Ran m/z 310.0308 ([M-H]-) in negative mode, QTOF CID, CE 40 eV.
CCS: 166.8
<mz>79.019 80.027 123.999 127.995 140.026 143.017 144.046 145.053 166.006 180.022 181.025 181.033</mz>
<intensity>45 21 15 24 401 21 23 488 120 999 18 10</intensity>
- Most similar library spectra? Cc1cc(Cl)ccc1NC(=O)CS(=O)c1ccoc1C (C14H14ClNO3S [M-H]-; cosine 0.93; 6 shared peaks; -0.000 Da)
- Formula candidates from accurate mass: C14H14ClNO3S (-0.7 ppm), C12H8ClF2N5O (-1.5 ppm), C17H7F2NO3 (-4.3 ppm); 70 CHNOPSFCl formulas within 10 ppm
- Formula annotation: C14H14ClNO3S
- What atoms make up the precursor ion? C14H13ClNO3S-
- Which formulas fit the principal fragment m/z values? 180.022 C9H7ClNO-, 145.053 C9H7NO-, 140.026 C7H7ClN-
- Putative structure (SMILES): C(=O)(CS(=O)c1ccoc1C)Nc1cc(Cl)ccc1C
- Compound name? N-(5-chloro-2-methylphenyl)-2-[(2-methylfuran-3-yl)sulfinyl]acetamide
